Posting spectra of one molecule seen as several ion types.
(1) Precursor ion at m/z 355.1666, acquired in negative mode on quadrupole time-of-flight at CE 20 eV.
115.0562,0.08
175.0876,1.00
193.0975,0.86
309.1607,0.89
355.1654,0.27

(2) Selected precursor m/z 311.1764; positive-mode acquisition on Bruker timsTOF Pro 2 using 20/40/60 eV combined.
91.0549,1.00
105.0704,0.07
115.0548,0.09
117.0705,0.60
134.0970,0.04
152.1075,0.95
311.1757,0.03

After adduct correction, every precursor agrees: 310.1684 from 355.1666 as [M+HCOO]-; 310.1691 from 311.1764 as [M+H]+.
Anyone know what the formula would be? C19H22N2O2. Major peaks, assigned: from the [M+H]+ precursor, 152.1075 C9H14NO+; 117.0705 C9H9+; 115.0548 C9H7+; 105.0704 C8H9+; 91.0549 C7H7+. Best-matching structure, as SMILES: O=C(NC(CO)Cc1ccccc1)NC1Cc2ccccc2C1. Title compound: 3-(2,3-dihydro-1H-inden-2-yl)-1-[(2S)-1-hydroxy-3-phenylpropan-2-yl]urea.
